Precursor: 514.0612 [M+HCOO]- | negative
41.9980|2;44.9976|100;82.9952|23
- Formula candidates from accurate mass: C21H18F3NO4S2 (+0.1 ppm), C10H14F6N9O2PS (-0.6 ppm), C27H11N5O2S (-0.7 ppm), C13H23ClF2N3O7PS (-4.5 ppm); 197 CHNOPSFCl formulas within 5 ppm
- So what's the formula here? C21H18F3NO4S2
- Propose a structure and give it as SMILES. O=S1(=O)CCC(N(Cc2ccc(-c3cccc(C(F)(F)F)c3)o2)C(=O)c2cccs2)C1
- Which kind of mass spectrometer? Orbitrap ID-X
- Which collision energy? 60% (normalized)
